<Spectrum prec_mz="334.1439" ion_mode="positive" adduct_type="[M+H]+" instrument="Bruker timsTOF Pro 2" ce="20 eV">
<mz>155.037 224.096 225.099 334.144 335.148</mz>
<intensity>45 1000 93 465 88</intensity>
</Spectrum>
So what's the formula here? C16H20ClN5O. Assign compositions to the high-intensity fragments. 224.096 C11H15ClN3+, 155.037 C7H8ClN2+. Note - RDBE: 9. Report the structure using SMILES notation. Cc1cc(O)nc(C(C)N2CCN(c3ncccc3Cl)CC2)n1.
